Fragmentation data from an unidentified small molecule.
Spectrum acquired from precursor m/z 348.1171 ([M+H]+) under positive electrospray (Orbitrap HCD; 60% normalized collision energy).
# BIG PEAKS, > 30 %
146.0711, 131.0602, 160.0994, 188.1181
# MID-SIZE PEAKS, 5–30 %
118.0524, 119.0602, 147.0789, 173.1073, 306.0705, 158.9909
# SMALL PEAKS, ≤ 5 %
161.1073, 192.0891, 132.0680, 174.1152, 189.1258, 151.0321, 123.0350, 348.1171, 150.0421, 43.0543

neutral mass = 347.1104
precursor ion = C17H19FN3O2S+
fragments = 160.0994 C10H12N2+, 146.0711 C8H8N3+, 131.0602 C8H7N2+
formula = C17H18FN3O2S
rdbe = 10
groups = sulfonamide, benzene ring, imidazole, aryl fluoride
smiles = n1(CCC)cnc2cc(CNS(=O)(=O)c3ccc(F)cc3)ccc21
name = 4-FLUORO-N-[(1-PROPYL-1H-1,3-BENZODIAZOL-5-YL)METHYL]BENZENE-1-SULFONAMIDE
